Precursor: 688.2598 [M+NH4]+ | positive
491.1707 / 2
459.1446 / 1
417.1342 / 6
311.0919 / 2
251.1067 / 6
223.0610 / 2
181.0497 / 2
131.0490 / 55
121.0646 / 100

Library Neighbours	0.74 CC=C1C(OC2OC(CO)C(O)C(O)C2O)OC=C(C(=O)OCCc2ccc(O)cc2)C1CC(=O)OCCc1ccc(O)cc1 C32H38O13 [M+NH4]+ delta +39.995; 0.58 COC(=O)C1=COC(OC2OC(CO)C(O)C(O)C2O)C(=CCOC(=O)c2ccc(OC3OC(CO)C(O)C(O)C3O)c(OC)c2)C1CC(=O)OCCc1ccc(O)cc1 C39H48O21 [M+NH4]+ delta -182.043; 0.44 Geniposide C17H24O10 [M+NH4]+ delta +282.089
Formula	C34H38O14
Class	Lipids and lipid-like molecules > Prenol lipids > Terpene glycosides
Groups	ester; phenol; alcohol; methoxy; glycoside; benzene ring
Smiles	C(C(=O)OCCc1ccc(O)cc1)C1C(C(=O)OC)=COC(OC2OC(CO)C(O)C(O)C2O)C1=CCOC(=O)C=Cc1ccccc1
Instrument	Orbitrap ID-X
Collision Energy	NCE 20%
